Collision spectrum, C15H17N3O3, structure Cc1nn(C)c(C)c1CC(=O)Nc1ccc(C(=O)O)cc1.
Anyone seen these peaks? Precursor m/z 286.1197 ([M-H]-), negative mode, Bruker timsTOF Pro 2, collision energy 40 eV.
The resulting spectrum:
92.0513 / 1000 C6H6N-; 108.0448 / 49 C6H6NO-; 119.0233 / 27; 121.0761 / 34 C7H9N2-; 134.0470 / 91 C7H6N2O-; 149.0725 / 100 C8H9N2O-
Collision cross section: 167.7
